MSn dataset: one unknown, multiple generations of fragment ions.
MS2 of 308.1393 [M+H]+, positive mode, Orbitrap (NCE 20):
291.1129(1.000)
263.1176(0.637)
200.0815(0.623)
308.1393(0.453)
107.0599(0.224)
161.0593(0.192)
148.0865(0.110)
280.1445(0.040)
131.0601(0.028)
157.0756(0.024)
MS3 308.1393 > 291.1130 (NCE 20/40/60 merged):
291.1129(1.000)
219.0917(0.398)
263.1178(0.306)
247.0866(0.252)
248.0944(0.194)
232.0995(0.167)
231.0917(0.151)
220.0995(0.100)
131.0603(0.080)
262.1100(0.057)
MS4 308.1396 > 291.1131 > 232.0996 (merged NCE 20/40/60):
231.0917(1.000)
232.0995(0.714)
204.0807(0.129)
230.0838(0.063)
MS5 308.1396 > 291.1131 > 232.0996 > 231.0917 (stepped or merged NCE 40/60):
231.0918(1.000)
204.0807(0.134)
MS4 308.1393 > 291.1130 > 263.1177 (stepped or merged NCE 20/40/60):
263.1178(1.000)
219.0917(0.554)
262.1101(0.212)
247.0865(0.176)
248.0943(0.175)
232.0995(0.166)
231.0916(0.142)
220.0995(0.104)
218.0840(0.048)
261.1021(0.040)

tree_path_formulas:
C18H18N3O2+ -(H3N)-> C18H15N2O2+ -(C2H3O2)-> C16H12N2+ -(H)-> C16H11N2+
C18H18N3O2+ -(H3N)-> C18H15N2O2+ -(CO)-> C17H15N2O+
FORMULA	C18H17N3O2
SMILES	COc1ccc(C2Nc3ccccc3NC3=C2C(=O)NC3)cc1
